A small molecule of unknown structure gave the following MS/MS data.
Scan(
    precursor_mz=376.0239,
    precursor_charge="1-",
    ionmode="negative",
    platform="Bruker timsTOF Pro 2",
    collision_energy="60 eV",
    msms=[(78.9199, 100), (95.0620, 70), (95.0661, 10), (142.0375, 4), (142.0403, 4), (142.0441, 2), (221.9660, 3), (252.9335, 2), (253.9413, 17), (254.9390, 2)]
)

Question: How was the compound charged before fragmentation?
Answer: [M-H]-
Question: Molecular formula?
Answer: C15H16BrN5S
Question: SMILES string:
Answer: c1cccc(-c2nnc(SCCn3nc(C)cc3C)[nH]2)c1Br
Question: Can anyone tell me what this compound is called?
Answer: 3-(2-bromophenyl)-5-{[2-(3,5-dimethyl-1H-pyrazol-1-yl)ethyl]sulfanyl}-4H-1,2,4-triazole
